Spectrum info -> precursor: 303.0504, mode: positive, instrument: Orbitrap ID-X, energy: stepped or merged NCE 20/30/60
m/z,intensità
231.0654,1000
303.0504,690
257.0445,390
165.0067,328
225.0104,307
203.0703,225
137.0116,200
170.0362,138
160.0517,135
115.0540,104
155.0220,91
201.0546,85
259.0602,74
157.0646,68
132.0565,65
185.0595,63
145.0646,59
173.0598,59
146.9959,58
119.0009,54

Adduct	[M+H-H2O]+
Formula	C15H12O8
Groups	carboxylic acid, phenol, methoxy, benzene ring
Smiles	COc1cc(O)c(C(=O)O)c(-c2c(C)cc(C(=O)O)oc2=O)c1
Name	alternarian acid
